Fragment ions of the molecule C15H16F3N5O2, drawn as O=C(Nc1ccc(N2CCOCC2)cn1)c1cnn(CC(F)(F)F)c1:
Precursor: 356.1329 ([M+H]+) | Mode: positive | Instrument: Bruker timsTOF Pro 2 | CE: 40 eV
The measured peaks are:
mz,intensity
92.050,5
106.065,3
119.061,6
135.092,9
136.077,3
163.087,100
177.027,89
181.097,6
206.093,5
229.108,3
338.124,43
356.133,6
